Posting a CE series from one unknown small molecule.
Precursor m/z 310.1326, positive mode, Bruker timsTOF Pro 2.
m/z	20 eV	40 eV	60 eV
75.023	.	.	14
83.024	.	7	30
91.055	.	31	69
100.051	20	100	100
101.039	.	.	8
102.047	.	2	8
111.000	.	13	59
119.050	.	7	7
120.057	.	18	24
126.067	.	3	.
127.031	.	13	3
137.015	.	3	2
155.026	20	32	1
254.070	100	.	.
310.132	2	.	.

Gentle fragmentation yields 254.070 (C11H13ClN3O2+) as the main ion, while stronger fragmentation makes 100.051 (C3H6N3O+) the main ion.
Q: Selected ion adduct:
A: [M+H]+
Q: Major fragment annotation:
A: 254.070 C11H13ClN3O2+; 155.026 C8H8ClO+; 127.031 C7H8Cl+; 111.000 C6H4Cl+; 100.051 C3H6N3O+; 91.055 C7H7+; 83.024 C3H3N2O+; 75.023 C6H3+
Q: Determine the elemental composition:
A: C15H20ClN3O2
Q: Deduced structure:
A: Cc1nn(C(C)(C)C)c(=O)n1CCOc1cccc(Cl)c1
Q: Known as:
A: 1-tert-butyl-4-[2-(3-chlorophenoxy)ethyl]-3-methyl-4,5-dihydro-1H-1,2,4-triazol-5-one
